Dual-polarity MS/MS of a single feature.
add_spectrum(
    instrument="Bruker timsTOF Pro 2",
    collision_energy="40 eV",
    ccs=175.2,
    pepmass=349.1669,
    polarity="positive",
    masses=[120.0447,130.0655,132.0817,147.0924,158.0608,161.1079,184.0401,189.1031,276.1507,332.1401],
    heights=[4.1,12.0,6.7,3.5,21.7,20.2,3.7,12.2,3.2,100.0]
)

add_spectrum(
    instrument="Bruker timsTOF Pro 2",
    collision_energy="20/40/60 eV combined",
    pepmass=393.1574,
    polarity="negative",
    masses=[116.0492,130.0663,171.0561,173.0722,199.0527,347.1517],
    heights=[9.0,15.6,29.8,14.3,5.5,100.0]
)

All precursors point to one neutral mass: 348.1596 from 349.1669 as [M+H]+; 348.1592 from 393.1574 as [M+HCOO]-.
formula	C20H20N4O2
fragments	from the [M+HCOO]- precursor, 347.1517 C20H19N4O2-; 173.0722 C10H9N2O-; 171.0561 C10H7N2O-; 130.0663 C9H8N-; 116.0492 C8H6N-
smiles	NC(=O)c1cn(CC(=O)N2CCCC2c2cccnc2)c2ccccc12
